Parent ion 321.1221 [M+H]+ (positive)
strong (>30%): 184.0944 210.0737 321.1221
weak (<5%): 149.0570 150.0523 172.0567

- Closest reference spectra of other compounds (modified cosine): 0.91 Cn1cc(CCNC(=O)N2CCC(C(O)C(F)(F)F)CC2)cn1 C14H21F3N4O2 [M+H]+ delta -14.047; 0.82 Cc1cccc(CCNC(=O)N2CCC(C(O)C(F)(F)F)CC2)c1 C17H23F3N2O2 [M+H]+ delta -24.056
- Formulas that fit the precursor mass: C14H16F4N2O2 (+0.1 ppm), C11H20N4O5S (-1.9 ppm), C7H13F5N8O (+4.9 ppm); 30 CHNOPSFCl formulas within 5 ppm
- Which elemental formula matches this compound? C14H16F4N2O2
- Formula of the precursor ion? C14H17F4N2O2+
- MS2 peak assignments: 210.0737 C8H11F3NO2+, 184.0944 C7H13F3NO+
- Anyone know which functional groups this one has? alcohol; urea; benzene ring; piperidine; trifluoromethyl; aryl fluoride
- What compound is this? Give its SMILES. C1CN(C(=O)Nc2cccc(F)c2)CCC1C(O)C(F)(F)F
- MS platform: Orbitrap ID-X
- Energy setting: NCE 20%
